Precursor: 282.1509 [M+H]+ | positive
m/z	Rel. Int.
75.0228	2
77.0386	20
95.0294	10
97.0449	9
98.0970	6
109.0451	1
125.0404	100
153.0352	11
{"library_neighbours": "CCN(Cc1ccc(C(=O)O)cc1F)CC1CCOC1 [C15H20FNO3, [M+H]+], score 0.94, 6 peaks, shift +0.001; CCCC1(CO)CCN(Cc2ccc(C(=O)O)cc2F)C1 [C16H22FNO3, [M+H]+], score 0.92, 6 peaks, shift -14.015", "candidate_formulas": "C15H20FNO3 (+3.2 ppm), C12H25Cl2N3 (+3.8 ppm), C13H22F3NS (+4.0 ppm), C15H23NO2S (-4.7 ppm), C11H19N7S (+4.8 ppm); 17 CHNOPSFCl formulas within 10 ppm", "formula": "C15H20FNO3", "precursor_ion": "C15H21FNO3+", "fragments": "153.0352 C8H6FO2+; 125.0404 C7H6FO+; 77.0386 C6H5+", "smiles": "O=C(O)c1ccc(CN2CCCCCC2CO)c(F)c1", "instrument": "Bruker timsTOF Pro 2", "collision_energy": "60 eV", "ccs": "163.9"}
